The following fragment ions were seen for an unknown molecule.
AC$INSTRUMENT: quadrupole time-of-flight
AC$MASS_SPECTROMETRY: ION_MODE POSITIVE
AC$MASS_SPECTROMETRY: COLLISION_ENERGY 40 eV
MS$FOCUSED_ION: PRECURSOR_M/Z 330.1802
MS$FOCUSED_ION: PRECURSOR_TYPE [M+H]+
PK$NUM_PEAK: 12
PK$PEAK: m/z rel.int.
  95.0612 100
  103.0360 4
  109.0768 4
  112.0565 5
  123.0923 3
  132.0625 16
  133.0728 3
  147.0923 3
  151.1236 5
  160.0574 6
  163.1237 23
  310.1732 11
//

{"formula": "C16H22F3N3O", "smiles": "Cn1cc(C2CN(C(=O)CC3(C(F)(F)F)CC3)CC2(C)C)cn1", "name": "1-[3,3-dimethyl-4-(1-methyl-1H-pyrazol-4-yl)pyrrolidin-1-yl]-2-[1-(trifluoromethyl)cyclopropyl]ethan-1-one"}
